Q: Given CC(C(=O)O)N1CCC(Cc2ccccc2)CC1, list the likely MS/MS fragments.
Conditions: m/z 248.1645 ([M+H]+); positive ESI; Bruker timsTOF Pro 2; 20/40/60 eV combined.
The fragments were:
248.165:100 202.159:84 91.055:40 117.070:8 84.081:7 96.081:7 110.097:5 115.055:4 131.086:3 105.070:3 129.070:3 111.104:2 82.065:2 145.102:2
Collision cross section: 161.4
